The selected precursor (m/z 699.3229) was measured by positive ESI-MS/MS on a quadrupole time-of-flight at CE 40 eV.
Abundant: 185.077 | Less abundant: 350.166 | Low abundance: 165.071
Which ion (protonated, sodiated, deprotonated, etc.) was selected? [2M+H]+
Q: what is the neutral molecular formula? C21H20FN3O
Ion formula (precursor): C42H41F2N6O2+
Annotate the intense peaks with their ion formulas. 350.166 C21H21FN3O+
Candidate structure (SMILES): c12nc[nH]c1CCCC2C(=O)NC(c1ccccc1)c1ccc(F)cc1
